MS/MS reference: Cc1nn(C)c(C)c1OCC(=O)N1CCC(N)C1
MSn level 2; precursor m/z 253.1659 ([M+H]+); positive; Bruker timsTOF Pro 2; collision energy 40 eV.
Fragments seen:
68.050: I = 10 = C4H6N+
82.066: I = 17 = C5H8N+
85.076: I = 8 = C4H9N2+
87.092: I = 8 = C4H11N2+
97.077: I = 23 = C5H9N2+
98.060: I = 100 = C5H8NO+
99.092: I = 11 = C5H11N2+
109.077: I = 20 = C6H9N2+
111.069: I = 8
121.076: I = 6 = C7H9N2+
123.092: I = 14 = C7H11N2+
125.070: I = 10 = C6H9N2O+
126.078: I = 8 = C6H10N2O+
127.087: I = 10 = C6H11N2O+
139.088: I = 15 = C7H11N2O+
149.072: I = 8 = C8H9N2O+
